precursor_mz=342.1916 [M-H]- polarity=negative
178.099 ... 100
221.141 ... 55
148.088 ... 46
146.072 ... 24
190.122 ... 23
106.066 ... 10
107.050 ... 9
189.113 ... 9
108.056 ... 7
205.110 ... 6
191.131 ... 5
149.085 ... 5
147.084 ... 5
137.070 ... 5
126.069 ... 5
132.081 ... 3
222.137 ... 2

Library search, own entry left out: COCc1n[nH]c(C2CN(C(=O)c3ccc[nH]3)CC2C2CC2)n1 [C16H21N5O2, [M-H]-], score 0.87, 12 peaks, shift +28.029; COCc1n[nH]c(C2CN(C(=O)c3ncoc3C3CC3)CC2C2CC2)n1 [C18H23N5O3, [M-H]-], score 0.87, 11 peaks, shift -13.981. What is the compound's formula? C18H25N5O2. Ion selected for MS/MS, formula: C18H24N5O2-. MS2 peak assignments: 221.141 C11H17N4O-; 190.122 C12H16NO-; 189.113 C10H13N4-; 178.099 C9H12N3O-; 148.088 C8H10N3-; 146.072 C8H8N3-; 107.050 C7H7O-; 106.066 C7H8N-. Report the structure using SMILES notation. C(OC)c1n[nH]c(C2CN(C(=O)c3cc[nH]c3CC)CC2C2CC2)n1. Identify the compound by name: 5-[(3R,4R)-4-cyclopropyl-1-(2-ethyl-1H-pyrrole-3-carbonyl)pyrrolidin-3-yl]-3-(methoxymethyl)-1H-1,2,4-triazole. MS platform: Bruker timsTOF Pro 2. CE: 60 eV. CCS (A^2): 194.8.
